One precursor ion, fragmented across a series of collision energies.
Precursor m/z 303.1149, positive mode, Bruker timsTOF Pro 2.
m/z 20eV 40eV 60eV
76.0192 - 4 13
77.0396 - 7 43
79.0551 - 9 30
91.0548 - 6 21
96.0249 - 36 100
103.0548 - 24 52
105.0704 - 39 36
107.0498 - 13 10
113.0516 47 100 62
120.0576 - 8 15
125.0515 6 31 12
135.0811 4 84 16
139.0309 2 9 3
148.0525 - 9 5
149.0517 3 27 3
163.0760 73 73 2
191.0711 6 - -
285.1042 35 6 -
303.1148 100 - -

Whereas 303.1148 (C16H16FN2O3+) is the most intense fragment under gentle conditions, 96.0249 (C5H3FN+) prevails under harsh ones.
1. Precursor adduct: [M+H]+
2. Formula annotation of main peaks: 285.1042 C16H14FN2O2+, 149.0517 C8H6FN2+, 125.0515 C6H6FN2+, 113.0516 C5H6FN2+, 105.0704 C8H9+, 96.0249 C5H3FN+
3. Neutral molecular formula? C16H15FN2O3
4. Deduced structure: COc1ccc2c(c1)CC(C(=O)Nc1ccc(F)cn1)CO2
5. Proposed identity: N-(5-fluoropyridin-2-yl)-6-methoxy-3,4-dihydro-2H-1-benzopyran-3-carboxamide
